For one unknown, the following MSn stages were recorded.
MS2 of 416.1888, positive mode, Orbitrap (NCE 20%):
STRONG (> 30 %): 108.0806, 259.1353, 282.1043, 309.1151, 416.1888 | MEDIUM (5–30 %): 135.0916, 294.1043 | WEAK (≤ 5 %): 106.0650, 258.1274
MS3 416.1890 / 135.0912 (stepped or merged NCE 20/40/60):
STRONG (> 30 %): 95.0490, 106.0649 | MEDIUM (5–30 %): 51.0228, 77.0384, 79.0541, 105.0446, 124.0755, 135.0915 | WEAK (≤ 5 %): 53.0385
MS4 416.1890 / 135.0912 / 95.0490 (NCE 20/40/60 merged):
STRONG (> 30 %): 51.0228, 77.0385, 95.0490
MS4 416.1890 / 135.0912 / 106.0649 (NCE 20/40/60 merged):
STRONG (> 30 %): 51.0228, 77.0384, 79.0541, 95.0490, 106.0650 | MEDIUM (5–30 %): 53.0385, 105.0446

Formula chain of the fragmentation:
C26H27ClN3+, minus C18H16ClN gives C8H11N2+, minus CH3N gives C7H8N+
Adduct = [M+H]+
Formula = C26H26ClN3
Smiles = Cc1cncc(CN2CCC(=C3c4ccc(Cl)cc4CCc4cccnc43)CC2)c1
Name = Rupatadine
